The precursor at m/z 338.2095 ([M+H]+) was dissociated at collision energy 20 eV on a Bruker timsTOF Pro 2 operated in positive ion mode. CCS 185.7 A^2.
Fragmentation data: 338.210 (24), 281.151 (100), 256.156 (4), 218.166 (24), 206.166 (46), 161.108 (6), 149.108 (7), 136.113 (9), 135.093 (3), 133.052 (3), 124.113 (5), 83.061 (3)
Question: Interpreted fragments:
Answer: 281.151 C15H17N6+; 218.166 C13H20N3+; 206.166 C12H20N3+
Question: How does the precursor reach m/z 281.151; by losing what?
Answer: C3H7N
Question: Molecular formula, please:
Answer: C18H23N7
Question: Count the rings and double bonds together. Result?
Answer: 11
Question: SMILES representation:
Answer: Cn1nccc1C1C(CNc2cnc(C#N)cn2)CCCN1C1CC1
